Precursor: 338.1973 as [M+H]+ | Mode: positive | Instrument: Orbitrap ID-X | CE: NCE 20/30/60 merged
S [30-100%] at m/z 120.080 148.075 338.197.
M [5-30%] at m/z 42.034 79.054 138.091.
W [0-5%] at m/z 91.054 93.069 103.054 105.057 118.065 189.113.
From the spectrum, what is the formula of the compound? C19H23N5O. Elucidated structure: CN(C)c1cccc(C(=O)N2CC3CN(c4ncccn4)CC3C2)c1.
